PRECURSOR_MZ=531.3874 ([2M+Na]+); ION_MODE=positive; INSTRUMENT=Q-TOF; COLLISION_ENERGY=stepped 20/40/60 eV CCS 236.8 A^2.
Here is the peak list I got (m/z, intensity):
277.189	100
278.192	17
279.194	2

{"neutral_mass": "254.1994", "formula": "C14H26N2O2", "fragments": "277.189 C14H26N2NaO2+"}
